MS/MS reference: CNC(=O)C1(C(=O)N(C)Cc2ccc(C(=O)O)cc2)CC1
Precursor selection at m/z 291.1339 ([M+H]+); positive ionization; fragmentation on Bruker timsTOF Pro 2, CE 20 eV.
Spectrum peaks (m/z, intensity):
107.051 (5) C7H7O+, 126.056 (15) C6H8NO2+, 135.045 (100) C8H7O2+, 139.088 (2) C7H11N2O+, 146.060 (3) C9H8NO+, 148.077 (7) C9H10NO+, 217.050 (2) C12H9O4+, 260.093 (8) C14H14NO4+, 291.134 (4) C15H19N2O4+
